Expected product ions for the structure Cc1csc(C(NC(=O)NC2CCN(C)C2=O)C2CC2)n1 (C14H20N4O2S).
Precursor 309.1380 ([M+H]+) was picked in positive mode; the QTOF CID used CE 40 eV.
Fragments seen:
Abundant, above 30% of base peak at m/z 152.054 / 150.038 / 137.030.
Less abundant, 5-30% at m/z 115.087 / 112.022.
Low abundance, below 5% at m/z 154.049 / 119.073 / 118.065.
